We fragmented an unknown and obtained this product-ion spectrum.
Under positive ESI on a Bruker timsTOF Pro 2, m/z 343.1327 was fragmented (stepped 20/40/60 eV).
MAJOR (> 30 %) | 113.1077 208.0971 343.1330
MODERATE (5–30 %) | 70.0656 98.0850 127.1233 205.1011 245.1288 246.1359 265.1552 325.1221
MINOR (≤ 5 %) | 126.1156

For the [M+H]+ case the neutral comes to 343.1327 - 1.0073 = 342.1254 Da.
Formula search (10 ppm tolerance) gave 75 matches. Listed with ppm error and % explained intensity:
C13H16F2N6O3 +0.7 ppm, 83%
C15H22N2O5S +1.4 ppm, 86%
C13H24F2N2O2S2 +2.0 ppm, 80%
C9H23N6O4PS +4.4 ppm, 83%
m/z 265.1552 unexplained by C13H16F2N6O3; explained by C15H22N2O5S as C14H21N2O3+.
With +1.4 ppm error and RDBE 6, C15H22N2O5S fits the fragments better than the alternatives.
Observed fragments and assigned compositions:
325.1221 C15H21N2O4S+, loss of water (H2O)
265.1552 C14H21N2O3+, loss of CH2O2S
245.1288 C14H17N2O2+, loss of CH6O3S
208.0971 C11H14NO3+, loss of C4H9NO2S
205.1011 C8H17N2O2S+, loss of C7H6O3
127.1233 C7H15N2+, loss of C8H8O5S
113.1077 C6H13N2+, loss of C9H10O5S
98.0850 C5H10N2+, loss of C10H13O5S
70.0656 C4H8N+, loss of C11H15NO5S
Substructures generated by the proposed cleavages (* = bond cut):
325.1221 *C(=O)c1cccc(OCCN2CCN(S(C)(=O)=O)C(C)C2)c1
265.1552 *N1CCN(CCOc2cccc(C(=O)O)c2)CC1C
245.1288 *C(=O)c1cccc(OCCN2CCN(*)C(C)C2)c1
205.1011 *CCN1CCN(S(C)(=O)=O)C(C)C1
Output: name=3-{2-[(3R)-4-methanesulfonyl-3-methylpiperazin-1-yl]ethoxy}benzoic acid; formula=C15H22N2O5S; smiles=CC1CN(CCOc2cccc(C(=O)O)c2)CCN1S(C)(=O)=O
